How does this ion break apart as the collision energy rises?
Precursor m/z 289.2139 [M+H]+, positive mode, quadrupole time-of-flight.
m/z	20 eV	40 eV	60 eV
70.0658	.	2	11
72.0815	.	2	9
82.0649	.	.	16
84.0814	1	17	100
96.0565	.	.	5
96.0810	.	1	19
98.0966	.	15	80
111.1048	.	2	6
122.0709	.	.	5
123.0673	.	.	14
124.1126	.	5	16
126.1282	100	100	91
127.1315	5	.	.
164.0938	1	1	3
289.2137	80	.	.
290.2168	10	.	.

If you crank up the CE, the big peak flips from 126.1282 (C8H16N+) to 84.0814 (C5H10N+).
- Fragment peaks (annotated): 126.1282 C8H16N+; 124.1126 C8H14N+; 98.0966 C6H12N+; 96.0810 C6H10N+; 84.0814 C5H10N+; 82.0649 C5H8N+; 70.0658 C4H8N+
- What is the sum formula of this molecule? C15H24N6
- Structure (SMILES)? CCCN1CCC(Nc2cc(CC)nc3ncnn23)CC1
- Name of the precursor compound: N-{5-ethyl-[1,2,4]triazolo[1,5-a]pyrimidin-7-yl}-1-propylpiperidin-4-amine
